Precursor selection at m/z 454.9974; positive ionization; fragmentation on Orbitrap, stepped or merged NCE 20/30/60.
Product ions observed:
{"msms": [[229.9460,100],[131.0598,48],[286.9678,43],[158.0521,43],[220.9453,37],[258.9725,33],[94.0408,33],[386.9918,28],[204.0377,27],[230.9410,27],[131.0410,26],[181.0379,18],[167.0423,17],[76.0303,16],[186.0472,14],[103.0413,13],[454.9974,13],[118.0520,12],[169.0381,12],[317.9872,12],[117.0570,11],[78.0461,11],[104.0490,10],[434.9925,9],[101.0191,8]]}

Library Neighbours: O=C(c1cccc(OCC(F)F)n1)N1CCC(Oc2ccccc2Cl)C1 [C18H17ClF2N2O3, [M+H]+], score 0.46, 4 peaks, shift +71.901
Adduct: [M+H]+
Neutral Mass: 453.9914
Formula: C14H11F4IN4O
Fragments: 286.9678 C9H8IN2O+; 258.9725 C8H8IN2+; 229.9460 C7H5IN+; 158.0521 C6H6F2N3+; 131.0598 C8H7N2+
Name: 2-[3,5-bis(difluoromethyl)-1H-pyrazol-1-yl]-N'-(3-iodobenzylidene)acetohydrazide
Smiles: c1(C=NNC(=O)Cn2nc(C(F)F)cc2C(F)F)cccc(I)c1
